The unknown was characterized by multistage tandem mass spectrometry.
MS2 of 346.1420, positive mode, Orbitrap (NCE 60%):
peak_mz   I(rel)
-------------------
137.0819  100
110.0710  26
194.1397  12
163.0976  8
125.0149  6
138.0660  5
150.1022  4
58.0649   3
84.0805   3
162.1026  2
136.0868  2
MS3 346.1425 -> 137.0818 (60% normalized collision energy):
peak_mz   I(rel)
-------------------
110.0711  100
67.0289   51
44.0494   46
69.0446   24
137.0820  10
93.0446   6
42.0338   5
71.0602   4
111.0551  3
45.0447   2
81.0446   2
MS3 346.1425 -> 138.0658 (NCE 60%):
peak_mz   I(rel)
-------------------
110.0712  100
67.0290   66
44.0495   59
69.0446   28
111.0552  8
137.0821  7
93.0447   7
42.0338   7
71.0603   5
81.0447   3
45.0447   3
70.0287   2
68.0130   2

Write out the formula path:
C17H21ClN5O+ -(C11H12ClNO)-> C6H9N4+
C17H21ClN5O+ -(C11H13ClN2)-> C6H8N3O+
adduct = [M+H]+
formula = C17H20ClN5O
smiles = CN1CCN(c2cc(NC(=O)Cc3ccc(Cl)cc3)ncn2)CC1
